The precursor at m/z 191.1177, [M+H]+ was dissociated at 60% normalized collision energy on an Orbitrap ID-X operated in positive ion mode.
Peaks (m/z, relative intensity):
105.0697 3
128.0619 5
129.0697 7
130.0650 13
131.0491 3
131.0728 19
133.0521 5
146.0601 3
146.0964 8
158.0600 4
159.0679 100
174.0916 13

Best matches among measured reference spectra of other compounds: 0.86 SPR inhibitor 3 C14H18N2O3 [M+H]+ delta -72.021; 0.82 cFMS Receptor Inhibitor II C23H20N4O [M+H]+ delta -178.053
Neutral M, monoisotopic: 190.1106
Formulas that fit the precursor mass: C11H14N2O (-1.0 ppm)
Identify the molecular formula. C11H14N2O
Assigned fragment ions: 174.0916 C11H12NO+, 159.0679 C10H9NO+, 131.0728 C9H9N+
What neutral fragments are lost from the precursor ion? H3N (ammonia) to 174.0916
Note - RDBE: 6
So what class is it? Organoheterocyclic compounds > Indoles and derivatives > Tryptamines and derivatives
Identify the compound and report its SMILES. Cc1[nH]c2ccc(O)cc2c1CCN
Structure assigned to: 2-Methyl-5-hydroxytryptamine
